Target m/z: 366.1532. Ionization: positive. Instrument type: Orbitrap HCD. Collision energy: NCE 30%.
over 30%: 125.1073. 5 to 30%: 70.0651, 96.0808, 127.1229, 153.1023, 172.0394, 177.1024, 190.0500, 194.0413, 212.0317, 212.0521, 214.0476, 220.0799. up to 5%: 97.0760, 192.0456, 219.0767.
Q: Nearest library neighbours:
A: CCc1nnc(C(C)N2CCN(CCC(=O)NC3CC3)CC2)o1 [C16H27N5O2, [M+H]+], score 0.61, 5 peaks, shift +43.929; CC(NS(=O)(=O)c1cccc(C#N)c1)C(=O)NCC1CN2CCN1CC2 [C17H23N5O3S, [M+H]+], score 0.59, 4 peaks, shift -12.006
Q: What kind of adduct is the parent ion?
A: [M+H]+
Q: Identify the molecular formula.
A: C17H18F3N5O
Q: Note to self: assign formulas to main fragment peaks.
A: 127.1229 C7H15N2+; 125.1073 C7H13N2+; 96.0808 C6H10N+
Q: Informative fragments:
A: 70.0651 = pyrrolinium (proline/pyrrolidine immonium)
Q: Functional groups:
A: amide, tertiary amine, benzene ring, piperazine, pyrrolidine, trifluoromethyl
Q: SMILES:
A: O=C(c1cn(-c2ccccc2C(F)(F)F)nn1)N1CCN2CCCC2C1
